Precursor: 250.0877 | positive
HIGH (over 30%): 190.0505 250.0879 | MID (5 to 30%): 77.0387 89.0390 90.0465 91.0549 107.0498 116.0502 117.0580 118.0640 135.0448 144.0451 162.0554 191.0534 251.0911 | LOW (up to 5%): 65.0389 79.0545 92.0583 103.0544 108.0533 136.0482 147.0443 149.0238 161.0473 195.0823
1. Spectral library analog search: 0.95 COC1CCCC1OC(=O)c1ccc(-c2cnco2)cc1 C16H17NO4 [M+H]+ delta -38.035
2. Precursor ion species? [M+H]+
3. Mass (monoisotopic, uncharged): 249.0801
4. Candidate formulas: C5H14ClF2N5O2 (+0.1 ppm), C13H12FNO3 (+1.2 ppm), C7H13FN5O2P (+5.4 ppm), C7H14F3NO5 (-8.0 ppm); 19 CHNOPSFCl formulas within 10 ppm
5. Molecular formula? C13H12FNO3
6. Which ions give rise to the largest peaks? 190.0505 C10H8NO3+, 162.0554 C9H8NO2+, 107.0498 C4H8FO2+, 89.0390 C7H5+, 77.0387 C6H5+
7. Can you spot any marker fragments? 77.0387 = phenyl
8. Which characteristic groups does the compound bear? ester, benzene ring
9. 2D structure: O=C(OCCCF)c1ccc(-c2cnco2)cc1
10. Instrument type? Bruker timsTOF Pro 2
11. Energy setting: stepped 20/40/60 eV
12. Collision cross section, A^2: 166.1
